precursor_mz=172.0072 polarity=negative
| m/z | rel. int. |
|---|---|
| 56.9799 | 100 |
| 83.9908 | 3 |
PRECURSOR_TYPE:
[M-H]-
Monoisotopic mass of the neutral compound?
173.0147
What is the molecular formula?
C6H7NO3S
Deduced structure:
CC(O)c1ncc(C(=O)O)s1
Library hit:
2-(1-hydroxyethyl)-1,3-thiazole-5-carboxylic acid
Which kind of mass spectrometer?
Orbitrap ID-X
Collision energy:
NCE 60
